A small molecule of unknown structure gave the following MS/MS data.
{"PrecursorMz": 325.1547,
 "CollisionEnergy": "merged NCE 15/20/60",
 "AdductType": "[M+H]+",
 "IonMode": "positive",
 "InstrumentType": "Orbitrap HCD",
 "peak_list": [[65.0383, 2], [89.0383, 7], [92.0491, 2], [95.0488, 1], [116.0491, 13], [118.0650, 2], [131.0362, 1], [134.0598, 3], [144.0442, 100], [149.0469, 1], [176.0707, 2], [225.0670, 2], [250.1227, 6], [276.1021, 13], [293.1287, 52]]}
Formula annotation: C19H20N2O3. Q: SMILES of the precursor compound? COc1cccc(C(CNC(=O)c2cc3ccccc3[nH]2)OC)c1.
